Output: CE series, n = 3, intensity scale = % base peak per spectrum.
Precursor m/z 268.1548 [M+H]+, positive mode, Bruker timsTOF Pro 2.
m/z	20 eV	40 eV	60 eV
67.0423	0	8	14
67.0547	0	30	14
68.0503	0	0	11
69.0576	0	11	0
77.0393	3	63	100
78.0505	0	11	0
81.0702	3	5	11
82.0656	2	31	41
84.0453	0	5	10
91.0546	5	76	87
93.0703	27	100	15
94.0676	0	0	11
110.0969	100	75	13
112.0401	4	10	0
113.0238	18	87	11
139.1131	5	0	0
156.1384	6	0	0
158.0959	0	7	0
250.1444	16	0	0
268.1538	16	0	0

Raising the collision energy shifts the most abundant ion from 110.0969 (C7H12N+) to 77.0393 (C6H5+).
Main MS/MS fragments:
250.1444 C14H20NO3+; 113.0238 C5H5O3+; 110.0969 C7H12N+; 94.0676 C6H8N+; 93.0703 C7H9+; 91.0546 C7H7+; 84.0453 C4H6NO+; 82.0656 C5H8N+
Molecular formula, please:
C14H21NO4
Translate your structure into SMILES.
C(C)OC1CC(NC(=O)C2CC2C(=O)O)C12CCC2
